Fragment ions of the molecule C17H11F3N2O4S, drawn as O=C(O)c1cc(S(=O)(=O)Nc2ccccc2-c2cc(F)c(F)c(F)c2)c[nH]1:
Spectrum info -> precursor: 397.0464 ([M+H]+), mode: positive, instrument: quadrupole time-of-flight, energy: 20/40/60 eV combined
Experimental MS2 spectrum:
# Abundant [> 30 %]
223.0609
# Less abundant [5–30 %]
155.9750 [C5H2NO3S+] 222.0524 [C12H7F3N+] 173.9866 [C5H4NO4S+] 203.0546 204.0620 [C12H8F2N+]
# Low abundance [≤ 5 %]
202.0463 [C12H6F2N+] 92.0127 [C5H2NO+]
Collision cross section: 178.0
